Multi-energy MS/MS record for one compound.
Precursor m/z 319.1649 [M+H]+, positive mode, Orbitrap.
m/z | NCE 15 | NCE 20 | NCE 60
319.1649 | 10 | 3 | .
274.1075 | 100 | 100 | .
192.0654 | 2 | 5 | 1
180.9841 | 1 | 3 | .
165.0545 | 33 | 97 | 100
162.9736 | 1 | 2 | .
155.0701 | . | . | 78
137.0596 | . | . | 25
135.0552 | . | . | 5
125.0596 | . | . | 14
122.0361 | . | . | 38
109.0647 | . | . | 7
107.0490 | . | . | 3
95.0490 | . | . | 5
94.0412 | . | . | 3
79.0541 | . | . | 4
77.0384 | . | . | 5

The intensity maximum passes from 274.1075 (C15H16NO4+) at low energy to 165.0545 (C9H9O3+) at high energy.
{"fragments": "274.1075 C15H16NO4+, 165.0545 C9H9O3+, 137.0596 C8H9O2+, 125.0596 C7H9O2+, 122.0361 C7H6O2+", "formula": "C17H22N2O4", "smiles": "c1ccoc1C(CNC(=O)c1cc(OC)cc(OC)c1)N(C)C"}
